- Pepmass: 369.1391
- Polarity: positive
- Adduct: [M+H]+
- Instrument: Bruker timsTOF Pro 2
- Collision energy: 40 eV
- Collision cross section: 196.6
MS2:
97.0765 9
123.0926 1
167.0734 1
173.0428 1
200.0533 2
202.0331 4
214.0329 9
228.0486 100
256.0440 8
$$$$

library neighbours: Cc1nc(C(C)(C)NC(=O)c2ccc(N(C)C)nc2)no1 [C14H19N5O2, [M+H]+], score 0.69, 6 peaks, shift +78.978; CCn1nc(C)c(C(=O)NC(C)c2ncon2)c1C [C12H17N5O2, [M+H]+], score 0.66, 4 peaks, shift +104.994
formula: C19H20N4O2S
fragments: 228.0486 C13H10NOS+, 214.0329 C12H8NOS+, 97.0765 C5H9N2+
smiles: Cc1ncn(C(C)C(=O)Nc2sc(-c3ccccc3)cc2C(N)=O)c1C
name: 2-[2-(4,5-dimethyl-1H-imidazol-1-yl)propanamido]-5-phenylthiophene-3-carboxamide
